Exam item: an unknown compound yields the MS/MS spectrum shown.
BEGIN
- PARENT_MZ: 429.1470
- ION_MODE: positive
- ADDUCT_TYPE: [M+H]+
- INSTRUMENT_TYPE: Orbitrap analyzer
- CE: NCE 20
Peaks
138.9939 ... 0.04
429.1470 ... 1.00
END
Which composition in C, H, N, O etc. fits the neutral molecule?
C25H21ClN4O
Best-matching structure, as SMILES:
O=C(c1ccc(Cl)cc1)N1CCN(c2ccc(-c3ccc4ccccc4c3)nn2)CC1
